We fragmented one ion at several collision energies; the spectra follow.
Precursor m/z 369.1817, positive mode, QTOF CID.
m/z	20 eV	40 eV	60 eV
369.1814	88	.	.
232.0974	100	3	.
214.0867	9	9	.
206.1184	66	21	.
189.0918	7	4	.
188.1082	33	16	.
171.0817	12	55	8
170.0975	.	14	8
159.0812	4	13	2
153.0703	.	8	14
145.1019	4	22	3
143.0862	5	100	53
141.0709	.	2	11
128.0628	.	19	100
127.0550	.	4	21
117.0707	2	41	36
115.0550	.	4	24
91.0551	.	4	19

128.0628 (C10H8+) becomes the base peak at high energy, while 232.0974 (C13H14NO3+) holds that role at low energy.
adduct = [M+H]+
fragments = 232.0974 C13H14NO3+; 206.1184 C12H16NO2+; 188.1082 C12H14NO+; 171.0817 C12H11O+; 170.0975 C12H12N+; 159.0812 C11H11O+; 153.0703 C12H9+; 145.1019 C11H13+
formula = C21H24N2O4
smiles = O=C(O)c1ccccc1C1CCN(C(=O)NCCc2cccc(O)c2)CC1
